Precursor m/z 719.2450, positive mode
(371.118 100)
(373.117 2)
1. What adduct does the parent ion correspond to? [2M+Na]+
2. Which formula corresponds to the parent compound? C18H18F2N2O3
3. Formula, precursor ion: C36H36F4N4NaO6+
4. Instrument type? Bruker timsTOF Pro 2
5. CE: 20/40/60 eV combined
6. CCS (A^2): 265.3
